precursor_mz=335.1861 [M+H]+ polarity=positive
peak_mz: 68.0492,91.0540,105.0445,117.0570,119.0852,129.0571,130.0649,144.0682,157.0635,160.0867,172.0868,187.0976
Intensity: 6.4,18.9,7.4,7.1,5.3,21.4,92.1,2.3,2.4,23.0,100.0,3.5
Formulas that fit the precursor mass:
C20H30S2 (-0.2 ppm), C12H23F5N4O (-1.1 ppm), C20H22N4O (-1.6 ppm); 15 CHNOPSFCl formulas within 5 ppm
Formula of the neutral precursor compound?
C20H22N4O
Proposed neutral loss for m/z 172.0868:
C10H13NO
Give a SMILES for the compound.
CCC(C(=O)NCc1cc(-c2ccccn2)nn1C)c1ccccc1
MS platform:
Orbitrap ID-X
Energy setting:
NCE 60
